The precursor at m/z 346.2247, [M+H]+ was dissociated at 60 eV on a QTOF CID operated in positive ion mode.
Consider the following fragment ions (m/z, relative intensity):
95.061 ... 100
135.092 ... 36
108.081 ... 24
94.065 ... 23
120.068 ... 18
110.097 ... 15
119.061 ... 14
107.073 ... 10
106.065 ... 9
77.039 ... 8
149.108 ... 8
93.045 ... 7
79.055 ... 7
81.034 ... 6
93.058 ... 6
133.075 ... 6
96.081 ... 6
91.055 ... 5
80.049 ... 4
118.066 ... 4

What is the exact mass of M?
345.2165
Q: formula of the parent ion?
C18H28N5O2+
m/z 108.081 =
C7H10N+
Anyone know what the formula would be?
C18H27N5O2
Structure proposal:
CN(CC1CCCN(C)C1c1cnn(C)c1)C(=O)NCc1ccoc1
Proper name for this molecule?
3-[(furan-3-yl)methyl]-1-methyl-1-{[(2R,3S)-1-methyl-2-(1-methyl-1H-pyrazol-4-yl)piperidin-3-yl]methyl}urea
